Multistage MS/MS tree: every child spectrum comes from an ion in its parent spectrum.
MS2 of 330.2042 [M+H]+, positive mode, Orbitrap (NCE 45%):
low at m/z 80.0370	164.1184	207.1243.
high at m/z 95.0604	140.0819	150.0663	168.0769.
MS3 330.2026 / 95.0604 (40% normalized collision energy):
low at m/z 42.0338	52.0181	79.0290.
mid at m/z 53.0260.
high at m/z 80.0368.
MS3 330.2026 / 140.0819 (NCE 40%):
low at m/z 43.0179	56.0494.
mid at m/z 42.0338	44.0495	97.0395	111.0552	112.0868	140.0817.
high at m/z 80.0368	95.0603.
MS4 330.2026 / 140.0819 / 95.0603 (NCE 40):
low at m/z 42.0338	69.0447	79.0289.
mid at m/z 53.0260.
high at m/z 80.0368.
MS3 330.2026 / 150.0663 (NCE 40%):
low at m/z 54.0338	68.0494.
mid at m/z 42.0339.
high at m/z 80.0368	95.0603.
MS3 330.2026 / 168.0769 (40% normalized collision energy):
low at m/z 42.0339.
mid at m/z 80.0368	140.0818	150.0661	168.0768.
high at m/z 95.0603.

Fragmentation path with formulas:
C16H24N7O+, minus C11H17N5O gives C5H7N2+
C16H24N7O+, minus C9H16N4 gives C7H8N3O+
{"formula": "C16H23N7O", "smiles": "CCn1cnnc1C1CCCN(C(=O)c2cnc(N(C)C)cn2)C1", "name": "5-[3-(4-ethyl-4H-1,2,4-triazol-3-yl)piperidine-1-carbonyl]-N,N-dimethylpyrazin-2-amine"}
